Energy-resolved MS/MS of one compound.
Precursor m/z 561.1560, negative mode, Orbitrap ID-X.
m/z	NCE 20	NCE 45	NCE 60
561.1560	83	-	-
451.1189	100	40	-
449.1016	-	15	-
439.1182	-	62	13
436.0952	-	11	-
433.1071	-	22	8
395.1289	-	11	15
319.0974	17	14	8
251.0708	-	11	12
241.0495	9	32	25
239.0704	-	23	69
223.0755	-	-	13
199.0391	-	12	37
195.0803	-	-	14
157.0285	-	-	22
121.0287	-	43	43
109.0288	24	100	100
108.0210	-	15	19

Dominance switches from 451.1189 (C28H19O6-) to 109.0288 (C6H5O2-) across the collision energy range.
ADDUCT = [M-H]-
FRAGMENTS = 451.1189 C28H19O6-; 449.1016 C28H17O6-; 439.1182 C27H19O6-; 436.0952 C27H16O6-; 433.1071 C28H17O5-; 395.1289 C26H19O4-; 319.0974 C20H15O4-; 251.0708 C16H11O3-
FORMULA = C34H26O8
CLASS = Phenylpropanoids and polyketides / 2-arylbenzofuran flavonoids
NP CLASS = Shikimates and Phenylpropanoids / Isoflavonoids
NAME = Albanol A
SMILES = CC1=CC2c3c(O)cc(-c4cc5ccc(O)cc5o4)cc3OC3(c4ccc(O)cc4O)Oc4cc(O)ccc4C(C1)C23
MAIN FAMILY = Moraceae
